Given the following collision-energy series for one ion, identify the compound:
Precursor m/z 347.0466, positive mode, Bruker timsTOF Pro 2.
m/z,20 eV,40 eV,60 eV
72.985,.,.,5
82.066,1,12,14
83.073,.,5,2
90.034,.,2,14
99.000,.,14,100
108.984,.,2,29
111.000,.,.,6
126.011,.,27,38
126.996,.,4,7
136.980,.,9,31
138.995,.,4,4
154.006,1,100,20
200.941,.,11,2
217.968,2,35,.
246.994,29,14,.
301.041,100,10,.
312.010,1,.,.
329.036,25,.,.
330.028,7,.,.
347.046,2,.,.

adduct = [M+H]+
fragments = 329.036 C13H14ClN2O4S+; 301.041 C12H14ClN2O3S+; 246.994 C8H8ClN2O3S+; 217.968 C7H5ClNO3S+; 200.941 C7H2ClO3S+; 154.006 C7H5ClNO+; 136.980 C7H2ClO+; 126.011 C6H5ClN+
formula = C13H15ClN2O5S
smiles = NC(=O)c1cc(Cl)cc(S(=O)(=O)N2CCC(C(=O)O)CC2)c1
